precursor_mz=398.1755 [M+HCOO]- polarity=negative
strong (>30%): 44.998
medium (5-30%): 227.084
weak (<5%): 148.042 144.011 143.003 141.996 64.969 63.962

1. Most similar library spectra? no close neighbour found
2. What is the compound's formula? C17H27N3O3S
3. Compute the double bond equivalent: 6
4. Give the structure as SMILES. C1CCCCC1NC(=O)c1cc(S(=O)(=O)N2CCCCC2)cn1C
5. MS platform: Orbitrap ID-X
6. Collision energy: NCE 60%
